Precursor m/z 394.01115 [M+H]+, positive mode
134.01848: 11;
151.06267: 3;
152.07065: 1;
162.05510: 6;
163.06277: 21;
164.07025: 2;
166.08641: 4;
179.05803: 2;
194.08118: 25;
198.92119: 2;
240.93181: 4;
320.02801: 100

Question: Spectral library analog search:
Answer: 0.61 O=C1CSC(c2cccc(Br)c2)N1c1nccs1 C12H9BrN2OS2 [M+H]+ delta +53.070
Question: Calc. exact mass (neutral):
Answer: 393.0034
Question: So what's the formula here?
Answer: C17H16BrNO3S
Question: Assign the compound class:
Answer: Benzenoids > Benzene and substituted derivatives > Methoxybenzenes
Question: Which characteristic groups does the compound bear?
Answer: lactam, methoxy, thioether, benzene ring, aryl bromide
Question: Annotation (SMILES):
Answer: COc1ccc(N2C(=O)CSC2c2cccc(Br)c2)c(OC)c1
Question: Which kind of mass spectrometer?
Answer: Orbitrap ID-X
Question: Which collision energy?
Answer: 30% (normalized)
